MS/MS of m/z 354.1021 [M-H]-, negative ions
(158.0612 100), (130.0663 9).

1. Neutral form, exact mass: 355.1103
2. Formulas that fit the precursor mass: C17H17N5O2S (-2.6 ppm), C17H14FN5O3 (+3.7 ppm), C17H22FNO2S2 (+5.0 ppm), C12H23ClFN5S2 (+7.4 ppm); 85 CHNOPSFCl formulas within 10 ppm
3. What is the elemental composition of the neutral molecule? C17H17N5O2S
4. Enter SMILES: Cc1ccc(-n2ccc(=O)c(C(=O)Nc3nnc(C(C)C)s3)n2)cc1
5. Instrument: Bruker timsTOF Pro 2
6. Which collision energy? 40 eV
7. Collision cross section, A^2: 275.3
